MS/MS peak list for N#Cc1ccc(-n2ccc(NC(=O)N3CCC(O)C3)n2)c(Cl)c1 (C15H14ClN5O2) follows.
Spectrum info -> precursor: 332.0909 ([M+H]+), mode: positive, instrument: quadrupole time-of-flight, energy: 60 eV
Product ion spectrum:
70.0652 ... 100; 88.0758 ... 18; 135.9956 ... 24; 142.0537 ... 27; 163.0065 ... 23; 175.0060 ... 15; 182.0595 ... 29; 202.0174 ... 13
